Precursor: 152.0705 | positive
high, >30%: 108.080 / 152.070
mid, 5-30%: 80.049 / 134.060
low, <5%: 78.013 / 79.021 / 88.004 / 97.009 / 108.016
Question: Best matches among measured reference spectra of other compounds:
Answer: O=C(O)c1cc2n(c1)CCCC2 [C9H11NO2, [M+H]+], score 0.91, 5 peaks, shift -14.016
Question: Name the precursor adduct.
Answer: [M+H]+
Question: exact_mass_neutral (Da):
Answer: 151.0633
Question: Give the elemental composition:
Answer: C8H9NO2
Question: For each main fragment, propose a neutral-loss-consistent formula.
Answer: 134.060 C8H8NO+, 108.080 C7H10N+, 80.049 C5H6N+
Question: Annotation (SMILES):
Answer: O=C(O)c1cc2n(c1)CCC2
Question: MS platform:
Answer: Orbitrap ID-X
Question: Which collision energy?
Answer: 20% (normalized)
